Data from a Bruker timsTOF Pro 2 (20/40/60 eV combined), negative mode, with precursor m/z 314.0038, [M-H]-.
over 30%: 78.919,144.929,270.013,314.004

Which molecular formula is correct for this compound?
C12H14BrNO4
What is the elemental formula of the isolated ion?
C12H13BrNO4-
Top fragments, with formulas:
270.013 C11H13BrNO2-, 144.929 C4H2BrO-, 78.919 Br-
What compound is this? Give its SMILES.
CC1CCC(C(=O)O)CN1C(=O)c1occc1Br
